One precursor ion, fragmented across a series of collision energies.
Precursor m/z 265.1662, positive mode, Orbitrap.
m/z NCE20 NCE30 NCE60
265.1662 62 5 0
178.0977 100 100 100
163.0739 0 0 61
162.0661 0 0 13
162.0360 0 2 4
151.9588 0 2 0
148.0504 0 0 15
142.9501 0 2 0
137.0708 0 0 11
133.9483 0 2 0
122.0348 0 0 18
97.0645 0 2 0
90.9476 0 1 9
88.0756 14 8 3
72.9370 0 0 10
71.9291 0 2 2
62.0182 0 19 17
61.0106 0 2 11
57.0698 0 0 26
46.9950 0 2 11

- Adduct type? [M+H]+
- Which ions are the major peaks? 178.0977 C9H12N3O+, 163.0739 C8H9N3O+, 162.0661 C8H8N3O+, 148.0504 C7H6N3O+, 122.0348 C5H4N3O+, 88.0756 C4H10NO+, 57.0698 C4H9+
- Formula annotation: C13H20N4O2
- Structure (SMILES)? c1(C(C)(C)C)ncc(NC(=O)N2CCOCC2)cn1
